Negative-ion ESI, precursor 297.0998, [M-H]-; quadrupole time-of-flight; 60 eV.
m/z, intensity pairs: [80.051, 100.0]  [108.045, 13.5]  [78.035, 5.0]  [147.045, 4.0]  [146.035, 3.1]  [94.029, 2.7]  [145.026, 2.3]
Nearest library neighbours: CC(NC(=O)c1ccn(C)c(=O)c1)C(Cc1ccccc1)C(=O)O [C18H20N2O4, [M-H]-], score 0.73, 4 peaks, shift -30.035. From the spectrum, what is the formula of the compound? C15H14N4O3. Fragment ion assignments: 146.035 C7H4N3O-, 108.045 C6H6NO-, 80.051 C5H6N-, 78.035 C5H4N-. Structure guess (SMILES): Cn1nc(-c2ccco2)cc1NC(=O)c1ccn(C)c(=O)c1.
